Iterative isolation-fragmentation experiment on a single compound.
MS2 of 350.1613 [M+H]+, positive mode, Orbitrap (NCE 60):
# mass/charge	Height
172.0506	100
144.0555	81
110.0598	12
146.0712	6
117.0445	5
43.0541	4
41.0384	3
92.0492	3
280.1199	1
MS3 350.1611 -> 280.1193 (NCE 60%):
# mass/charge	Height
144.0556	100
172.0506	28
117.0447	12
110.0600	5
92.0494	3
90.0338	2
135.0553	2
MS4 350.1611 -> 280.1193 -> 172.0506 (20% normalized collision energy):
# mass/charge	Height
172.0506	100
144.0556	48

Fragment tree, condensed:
C19H20N5O2+ -(C4H6O)-> C15H14N5O+ -(C6H8N2)-> C9H6N3O+
- What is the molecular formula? C19H19N5O2
- Can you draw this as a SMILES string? CC(C)C(=O)Nc1cccc(NC(=O)c2cccc(-c3ncn[nH]3)c2)c1
